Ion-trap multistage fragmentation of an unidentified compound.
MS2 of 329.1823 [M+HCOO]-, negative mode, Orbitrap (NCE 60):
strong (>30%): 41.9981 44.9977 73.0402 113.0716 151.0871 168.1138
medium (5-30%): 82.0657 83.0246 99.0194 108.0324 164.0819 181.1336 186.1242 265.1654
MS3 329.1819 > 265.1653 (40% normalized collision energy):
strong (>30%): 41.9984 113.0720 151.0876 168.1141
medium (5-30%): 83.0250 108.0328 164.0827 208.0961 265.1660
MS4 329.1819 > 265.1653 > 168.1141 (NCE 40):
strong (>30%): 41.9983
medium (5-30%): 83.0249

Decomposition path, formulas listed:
C14H25N4O5- -(CH4O3)-> C13H21N4O2- -(C5H7NO)-> C8H14N3O-
Question: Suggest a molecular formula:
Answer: C13H24N4O3
Question: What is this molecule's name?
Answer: Melanostatin
Question: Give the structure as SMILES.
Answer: CC(C)CC(NC(=O)C1CCCN1)C(=O)NCC(N)=O
